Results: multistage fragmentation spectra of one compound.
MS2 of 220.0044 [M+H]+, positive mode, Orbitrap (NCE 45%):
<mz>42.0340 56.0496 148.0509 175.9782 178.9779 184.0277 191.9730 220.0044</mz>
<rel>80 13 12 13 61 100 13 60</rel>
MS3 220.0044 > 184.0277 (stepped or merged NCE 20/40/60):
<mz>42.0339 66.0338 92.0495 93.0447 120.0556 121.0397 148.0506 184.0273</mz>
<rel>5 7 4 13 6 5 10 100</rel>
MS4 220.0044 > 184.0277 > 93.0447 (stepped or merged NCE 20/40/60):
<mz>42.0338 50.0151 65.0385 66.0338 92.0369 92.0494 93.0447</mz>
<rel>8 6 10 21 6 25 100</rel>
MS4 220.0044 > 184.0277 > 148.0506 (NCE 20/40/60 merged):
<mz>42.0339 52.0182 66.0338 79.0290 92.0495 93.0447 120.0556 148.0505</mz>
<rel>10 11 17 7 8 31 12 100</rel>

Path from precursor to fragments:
C7H8Cl2N3O+ -(ClH)-> C7H7ClN3O+ -(ClH)-> C7H6N3O+
Question: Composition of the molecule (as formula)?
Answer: C7H7Cl2N3O
Question: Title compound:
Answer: 5,8-DICHLORO-3,4-DIHYDRO-4-METHYL-2H-PYRIDAZINO[4,5-B][1,4]OXAZINE
Question: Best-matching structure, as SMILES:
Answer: CN1CCOc2c(Cl)nnc(Cl)c21
